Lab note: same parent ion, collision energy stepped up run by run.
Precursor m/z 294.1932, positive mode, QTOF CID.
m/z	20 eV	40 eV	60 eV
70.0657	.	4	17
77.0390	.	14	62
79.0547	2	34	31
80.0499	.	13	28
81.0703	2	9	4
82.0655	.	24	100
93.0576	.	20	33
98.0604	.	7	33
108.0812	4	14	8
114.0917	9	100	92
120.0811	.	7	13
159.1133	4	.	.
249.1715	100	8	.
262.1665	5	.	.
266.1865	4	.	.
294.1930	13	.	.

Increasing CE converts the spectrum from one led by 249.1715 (C13H21N4O+) to one led by 82.0655 (C5H8N+).
- Ion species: [M+H]+
- Formula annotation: C14H23N5O2
- Output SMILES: COCC1(C(N)=O)CCCN1Cc1cn(CC2CC2)nn1
